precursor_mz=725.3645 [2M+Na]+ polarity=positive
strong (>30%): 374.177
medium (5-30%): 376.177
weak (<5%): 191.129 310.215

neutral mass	351.1868
formula	C19H29NO3S
instrument	Bruker timsTOF Pro 2
collision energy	40 eV
ccs	275.6
